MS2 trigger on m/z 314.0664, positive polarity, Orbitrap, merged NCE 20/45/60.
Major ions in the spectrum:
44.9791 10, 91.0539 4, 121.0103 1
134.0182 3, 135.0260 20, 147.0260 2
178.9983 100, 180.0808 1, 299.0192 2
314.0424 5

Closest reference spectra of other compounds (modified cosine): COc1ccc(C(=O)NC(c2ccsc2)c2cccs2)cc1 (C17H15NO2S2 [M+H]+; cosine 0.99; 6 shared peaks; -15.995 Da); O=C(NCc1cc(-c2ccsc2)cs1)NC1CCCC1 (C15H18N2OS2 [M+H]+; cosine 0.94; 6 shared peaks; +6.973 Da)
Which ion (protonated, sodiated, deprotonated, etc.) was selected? [M+H]+
Possible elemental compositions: C17H15NOS2 (-1.2 ppm), C6H15ClF3N5O2S (+1.3 ppm), C12H7F4N5O (+1.4 ppm), C11H12ClF4N3O (-4.4 ppm); 29 CHNOPSFCl formulas within 5 ppm
What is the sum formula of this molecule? C17H15NOS2
Parent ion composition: C17H16NOS2+
Any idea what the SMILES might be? Cc1ccccc1C(=O)NC(c1ccsc1)c1cccs1
